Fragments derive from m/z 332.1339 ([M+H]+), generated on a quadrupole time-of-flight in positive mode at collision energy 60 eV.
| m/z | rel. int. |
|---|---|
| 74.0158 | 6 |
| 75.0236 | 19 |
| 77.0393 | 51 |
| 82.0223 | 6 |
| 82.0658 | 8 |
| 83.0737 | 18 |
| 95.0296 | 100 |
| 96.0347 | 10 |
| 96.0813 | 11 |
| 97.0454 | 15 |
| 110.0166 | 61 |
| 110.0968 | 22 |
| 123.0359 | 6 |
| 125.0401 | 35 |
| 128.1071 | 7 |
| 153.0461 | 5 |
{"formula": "C15H22FNO4S", "smiles": "COCC1CCCCN(S(=O)(=O)c2ccc(F)c(OC)c2)C1"}
